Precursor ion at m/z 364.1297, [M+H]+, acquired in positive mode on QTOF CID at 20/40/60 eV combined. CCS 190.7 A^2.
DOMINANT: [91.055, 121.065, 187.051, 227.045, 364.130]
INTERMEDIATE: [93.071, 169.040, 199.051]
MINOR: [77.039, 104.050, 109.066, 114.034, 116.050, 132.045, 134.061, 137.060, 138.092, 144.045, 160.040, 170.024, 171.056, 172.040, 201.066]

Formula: C20H17N3O4
Smiles: COc1ccccc1CNC(=O)Cn1cnc2c(oc3ccccc32)c1=O
